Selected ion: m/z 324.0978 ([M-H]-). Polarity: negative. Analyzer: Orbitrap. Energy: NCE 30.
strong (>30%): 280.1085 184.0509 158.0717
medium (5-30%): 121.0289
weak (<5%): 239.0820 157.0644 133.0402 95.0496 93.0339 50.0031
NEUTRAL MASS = 325.1063
PRECURSOR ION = C17H14N3O4-
FRAGMENTS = 280.1085 C16H14N3O2-; 184.0509 C10H6N3O-; 158.0717 C9H8N3-
NEUTRAL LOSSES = CO2 (carbon dioxide) to 280.1085
FORMULA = C17H15N3O4
RDBE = 12
GROUPS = carboxylic acid, amide, benzene ring, furan, pyrazole
SMILES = Cc1ccc(CC(=O)Nc2cccc(-n3ccc(C(=O)O)n3)c2)o1
